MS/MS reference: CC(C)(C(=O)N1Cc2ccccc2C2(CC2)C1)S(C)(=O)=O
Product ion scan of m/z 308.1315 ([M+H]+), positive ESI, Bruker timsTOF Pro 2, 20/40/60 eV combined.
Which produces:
128.063		100 C10H8+
143.086		85 C11H11+
127.055		16 C10H7+
158.097		11 C11H12N+
115.055		8 C9H7+
130.067		6 C9H8N+
141.070		6 C11H9+
229.146		3 C15H19NO+
